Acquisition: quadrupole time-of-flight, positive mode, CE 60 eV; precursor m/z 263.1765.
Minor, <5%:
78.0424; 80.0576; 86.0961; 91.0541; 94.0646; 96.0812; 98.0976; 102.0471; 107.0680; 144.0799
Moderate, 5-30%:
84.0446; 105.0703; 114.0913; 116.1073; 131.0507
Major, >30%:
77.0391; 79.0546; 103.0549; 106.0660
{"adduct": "[M+H]+", "formula": "C15H22N2O2", "smiles": "c1cccc(C(N)CC(=O)N2CC(C)OCC2C)c1"}
